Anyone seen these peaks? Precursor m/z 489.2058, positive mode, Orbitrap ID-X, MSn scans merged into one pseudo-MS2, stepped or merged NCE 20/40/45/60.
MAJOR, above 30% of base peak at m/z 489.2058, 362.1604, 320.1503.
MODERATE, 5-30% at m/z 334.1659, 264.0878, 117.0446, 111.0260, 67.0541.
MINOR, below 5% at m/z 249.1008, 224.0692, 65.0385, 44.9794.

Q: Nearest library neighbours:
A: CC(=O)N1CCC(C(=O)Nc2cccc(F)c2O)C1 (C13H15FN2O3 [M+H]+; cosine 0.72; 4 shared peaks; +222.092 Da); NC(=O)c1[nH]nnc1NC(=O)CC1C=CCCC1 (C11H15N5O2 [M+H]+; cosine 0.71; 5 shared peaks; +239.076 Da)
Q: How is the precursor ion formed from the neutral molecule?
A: [M+H]+
Q: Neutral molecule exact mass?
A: 488.1994
Q: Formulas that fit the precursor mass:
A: C26H28N6O2S (-1.9 ppm), C23H37O7PS (-2.5 ppm), C20H32F4N2O5S (+3.5 ppm), C13H27ClF6N10O (+4.8 ppm), C24H35F2O4PS (+4.8 ppm); 148 CHNOPSFCl formulas within 5 ppm
Q: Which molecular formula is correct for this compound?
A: C26H28N6O2S
Q: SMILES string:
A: CCCCOc1ccc(-c2cc3c4nnc(CCC(=O)NCCc5cccs5)n4ccn3n2)cc1
Q: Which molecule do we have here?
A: 3-[9-(4-butoxyphenyl)pyrazolo[1,5-a][1,2,4]triazolo[3,4-c]pyrazin-3-yl]-N-[2-(2-thienyl)ethyl]propanamide
